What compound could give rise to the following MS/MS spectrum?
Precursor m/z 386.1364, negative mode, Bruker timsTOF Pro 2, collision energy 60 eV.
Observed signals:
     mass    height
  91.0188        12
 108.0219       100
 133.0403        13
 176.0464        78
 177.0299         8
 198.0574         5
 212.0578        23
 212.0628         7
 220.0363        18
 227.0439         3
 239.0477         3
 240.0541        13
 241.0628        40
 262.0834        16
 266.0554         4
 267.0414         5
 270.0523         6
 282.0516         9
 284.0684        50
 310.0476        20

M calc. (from [M-H]-): 386.1364 + 1.0073 = 387.1437 Da
At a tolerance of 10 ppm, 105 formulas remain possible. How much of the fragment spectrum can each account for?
C12H21N9O4S -0.1 ppm, 90%
C19H21N3O6 +1.7 ppm, 94%
C20H17N7O2 -1.8 ppm, 95%
C17H26NO7P -2.6 ppm, 94%
Equal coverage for C19H21N3O6 and C20H17N7O2 in the MS/MS; the formula we report is C19H21N3O6 (+1.7 ppm, RDBE 11).
Which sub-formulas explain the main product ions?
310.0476 C15H8N3O5-, loss of C4H12O
284.0684 C14H10N3O4-, loss of C5H10O2
282.0516 C14H8N3O4-, loss of C5H12O2
262.0834 C12H12N3O4-, loss of C7H8O2
220.0363 C9H6N3O4-, loss of C10H14O2
177.0299 C8H5N2O3-, loss of C11H15NO3
176.0464 C8H6N3O2-, loss of C11H14O4
108.0219 C4H2N3O-, loss of C15H18O5
91.0188 C6H3O-, loss of C13H17N3O5
Candidate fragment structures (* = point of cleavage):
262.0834 *C1C(C(=O)OC(C)C)=C(C)Nc2[nH]c(=O)[nH]c(=O)c21
220.0363 *OC(=O)C1=C(C)Nc2[nH]c(=O)[nH]c(=O)c2C1*
176.0464 *C1=C(C)Nc2[nH]c(=O)[nH]c(=O)c2C1*
91.0188 *c1ccc(O)c(*)c1
In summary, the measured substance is COc1cc(C2C(C(=O)OC(C)C)=C(C)Nc3[nH]c(=O)[nH]c(=O)c32)ccc1O, of composition C19H21N3O6.
